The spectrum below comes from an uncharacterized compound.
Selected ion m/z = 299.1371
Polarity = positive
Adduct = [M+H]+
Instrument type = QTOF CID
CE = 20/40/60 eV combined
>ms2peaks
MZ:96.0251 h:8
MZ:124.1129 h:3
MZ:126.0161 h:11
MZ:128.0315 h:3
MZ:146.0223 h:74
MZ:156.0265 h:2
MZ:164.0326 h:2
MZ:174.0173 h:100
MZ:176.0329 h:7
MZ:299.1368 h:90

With [M+H]+ as the ion type, we get M = 299.1371 - 1.0073 = 298.1298.
Within 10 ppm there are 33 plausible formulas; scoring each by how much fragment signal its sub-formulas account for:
C10H23FN4OS2 +0.3 ppm, 96%
C15H17F3N2O +1.8 ppm, 100%
C9H19FN4O6 +3.2 ppm, 96%
Of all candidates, C15H17F3N2O explains the product ions best (+1.8 ppm, RDBE 7).
Reading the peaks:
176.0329 C7H5F3NO+, loss of C8H13N
174.0173 C7H3F3NO+, loss of C8H15N
146.0223 C6H3F3N+, loss of C9H15NO
Possible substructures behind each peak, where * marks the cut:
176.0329 *C(=O)c1ccc(C(F)(F)F)nc1
174.0173 *C(=O)c1ccc(C(F)(F)F)nc1
146.0223 *c1ccc(C(F)(F)F)nc1
Hence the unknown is O=C(c1ccc(C(F)(F)F)nc1)N1CCC(CC2CC2)C1, corresponding to C15H17F3N2O.
